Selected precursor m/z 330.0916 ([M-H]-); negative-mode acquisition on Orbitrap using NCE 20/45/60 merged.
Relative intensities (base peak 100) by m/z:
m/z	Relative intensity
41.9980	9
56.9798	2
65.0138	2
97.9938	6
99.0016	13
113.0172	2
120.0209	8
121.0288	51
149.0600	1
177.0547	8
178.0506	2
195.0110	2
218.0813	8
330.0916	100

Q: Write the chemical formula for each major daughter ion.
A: 218.0813 C12H12NO3-, 177.0547 C10H9O3-, 121.0288 C7H5O2-, 99.0016 C3H3N2S-, 97.9938 C3H2N2S-, 41.9980 CNO-
Q: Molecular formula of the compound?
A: C16H17N3O3S
Q: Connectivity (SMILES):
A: COC(=O)c1ccc(C(=O)NC2CCN(c3nccs3)C2)cc1
